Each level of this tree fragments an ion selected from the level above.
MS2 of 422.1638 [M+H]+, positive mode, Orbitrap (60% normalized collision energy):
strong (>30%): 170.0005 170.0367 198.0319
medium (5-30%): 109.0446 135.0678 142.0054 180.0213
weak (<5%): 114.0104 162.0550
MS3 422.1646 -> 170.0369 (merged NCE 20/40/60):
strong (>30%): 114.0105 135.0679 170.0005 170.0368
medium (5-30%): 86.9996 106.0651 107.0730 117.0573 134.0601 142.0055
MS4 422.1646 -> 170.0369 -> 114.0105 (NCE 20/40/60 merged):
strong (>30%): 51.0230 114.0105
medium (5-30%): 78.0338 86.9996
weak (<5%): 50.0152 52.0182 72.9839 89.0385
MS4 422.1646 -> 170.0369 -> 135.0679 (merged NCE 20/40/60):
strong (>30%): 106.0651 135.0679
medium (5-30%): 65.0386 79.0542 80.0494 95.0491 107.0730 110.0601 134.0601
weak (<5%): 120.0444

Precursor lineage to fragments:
C21H26ClFN3O3+ -(C13H17FN2O2)-> C8H9ClNO+ -(C3H4O)-> C5H5ClN+
C21H26ClFN3O3+ -(C13H17FN2O2)-> C8H9ClNO+ -(Cl)-> C8H9NO+
Q: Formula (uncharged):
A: C21H25ClFN3O3
Q: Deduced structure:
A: CCOc1cc(N)c(Cl)cc1C(=O)NCC1CN(Cc2ccc(F)cc2)CCO1
Q: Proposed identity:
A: Mosapride
